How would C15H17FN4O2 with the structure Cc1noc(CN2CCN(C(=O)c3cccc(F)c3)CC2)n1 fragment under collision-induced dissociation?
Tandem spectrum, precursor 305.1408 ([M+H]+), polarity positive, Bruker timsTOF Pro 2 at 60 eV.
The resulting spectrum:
74.015  4 | 75.023  10 | 95.030  100 | 123.025  71
Ion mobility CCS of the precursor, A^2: 175.9
